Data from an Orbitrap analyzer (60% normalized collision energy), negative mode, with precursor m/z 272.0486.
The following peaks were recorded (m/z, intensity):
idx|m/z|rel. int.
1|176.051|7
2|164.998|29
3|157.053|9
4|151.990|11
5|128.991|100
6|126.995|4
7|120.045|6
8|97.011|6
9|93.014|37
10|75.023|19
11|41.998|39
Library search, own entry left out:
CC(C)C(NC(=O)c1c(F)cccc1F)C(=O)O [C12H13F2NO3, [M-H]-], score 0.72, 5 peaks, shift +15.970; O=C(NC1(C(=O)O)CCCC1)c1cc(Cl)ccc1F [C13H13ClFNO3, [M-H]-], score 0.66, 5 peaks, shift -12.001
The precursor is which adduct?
[M-H]-
Give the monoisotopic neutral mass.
273.0568
Candidate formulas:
C12H13ClFNO3 (-3.4 ppm), C10H13Cl2N5 (+3.9 ppm), C9H7N9S (+5.0 ppm); 16 CHNOPSFCl formulas within 5 ppm
Composition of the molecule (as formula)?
C12H13ClFNO3
What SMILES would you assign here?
C(C)(C)C(NC(=O)c1cc(Cl)ccc1F)C(=O)O
